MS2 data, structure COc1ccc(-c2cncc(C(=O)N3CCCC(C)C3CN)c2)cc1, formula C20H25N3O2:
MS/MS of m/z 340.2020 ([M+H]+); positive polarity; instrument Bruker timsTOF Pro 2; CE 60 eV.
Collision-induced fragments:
	114.048;0.08
	127.055;0.08
	128.061;0.09
	129.071;0.04
	140.050;0.06 <C10H6N+>
	141.058;0.71 <C10H7N+>
	142.042;0.10 <C8H4N3+>
	152.050;0.05 <C11H6N+>
	153.058;0.04 <C11H7N+>
	154.066;0.09 <C11H8N+>
	157.066;0.14
	158.062;0.08
	169.053;1.00 <C11H7NO+>
	184.077;0.42 <C12H10NO+>
	214.077;0.05
